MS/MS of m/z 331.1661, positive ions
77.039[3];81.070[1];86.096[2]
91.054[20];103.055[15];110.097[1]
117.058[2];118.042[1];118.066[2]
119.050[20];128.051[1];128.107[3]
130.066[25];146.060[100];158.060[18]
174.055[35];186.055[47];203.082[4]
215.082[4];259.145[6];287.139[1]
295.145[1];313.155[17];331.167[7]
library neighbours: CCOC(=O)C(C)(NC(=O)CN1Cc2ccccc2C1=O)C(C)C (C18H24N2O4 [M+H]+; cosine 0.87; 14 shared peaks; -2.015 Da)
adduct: [M+H]+
neutral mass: 330.1580
candidate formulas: C15H23FN2O5 (-0.8 ppm), C18H22N2O4 (+2.6 ppm), C18H25ClF2O (+7.9 ppm), C15H23F5O2 (-9.1 ppm), C12H27ClN2O6 (+9.3 ppm); 48 CHNOPSFCl formulas within 10 ppm
formula: C18H22N2O4
fragments: 313.155 C18H21N2O3+, 259.145 C15H19N2O2+, 186.055 C11H8NO2+, 174.055 C10H8NO2+, 158.060 C10H8NO+, 146.060 C9H8NO+, 130.066 C9H8N+, 91.054 C7H7+
diagnostic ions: 77.039 = phenyl
smiles: c1cc(C)ccc1-c1ocnc1C(=O)NCC(O)C1CCOCC1
instrument: Bruker timsTOF Pro 2
collision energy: 20/40/60 eV combined
ccs: 182.0
